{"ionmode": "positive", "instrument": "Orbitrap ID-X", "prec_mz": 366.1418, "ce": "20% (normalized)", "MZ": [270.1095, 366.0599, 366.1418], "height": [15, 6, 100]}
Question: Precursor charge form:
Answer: [M+Na]+
Question: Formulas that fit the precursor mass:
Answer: C15H25ClF3NO2 (0.0 ppm), C18H21N3O4 (-1.8 ppm), C10H23ClFN7O3 (-2.7 ppm), C11H21N9O2S (-3.8 ppm), C12H27Cl2N5O2 (-4.7 ppm); 24 CHNOPSFCl formulas within 5 ppm
Question: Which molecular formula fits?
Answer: C18H21N3O4
Question: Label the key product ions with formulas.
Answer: 270.1095 C14H17NNaO3+
Question: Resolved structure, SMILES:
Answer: COc1cccc(C(=O)N2CCCC(Oc3cccnn3)C2)c1OC
